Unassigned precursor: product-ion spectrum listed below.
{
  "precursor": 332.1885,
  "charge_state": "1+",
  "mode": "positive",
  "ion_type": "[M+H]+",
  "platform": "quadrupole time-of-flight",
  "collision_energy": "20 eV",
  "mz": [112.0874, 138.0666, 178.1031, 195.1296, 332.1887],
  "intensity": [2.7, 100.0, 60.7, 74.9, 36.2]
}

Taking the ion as [M+H]+, the neutral mass is 332.1885 - 1.0073 = 331.1812 Da.
Of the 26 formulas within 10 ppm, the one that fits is C17H22FN5O (+1.2 ppm, RDBE 9).
Fragment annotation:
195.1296 C11H16FN2+, loss of C6H7N3O
178.1031 C11H13FN+, loss of C6H10N4O
138.0666 C6H8N3O+, loss of C11H15FN2
Likely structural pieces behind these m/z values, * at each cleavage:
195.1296 *NC1CCCN(c2ccccc2F)C1
178.1031 *C1CCCN(c2ccccc2F)C1
138.0666 *C(=O)Nc1cc(C)n(C)n1
The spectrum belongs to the C17H22FN5O compound Cc1cc(NC(=O)NC2CCCN(c3ccccc3F)C2)nn1C.
